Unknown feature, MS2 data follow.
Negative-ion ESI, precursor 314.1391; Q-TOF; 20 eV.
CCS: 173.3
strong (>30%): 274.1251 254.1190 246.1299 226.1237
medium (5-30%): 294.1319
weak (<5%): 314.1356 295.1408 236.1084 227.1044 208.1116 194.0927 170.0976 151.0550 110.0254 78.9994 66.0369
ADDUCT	[M-H]-
FORMULA	C16H20F3NO2
SMILES	O=C(COCC(F)(F)F)NCC1CCCC1c1ccccc1
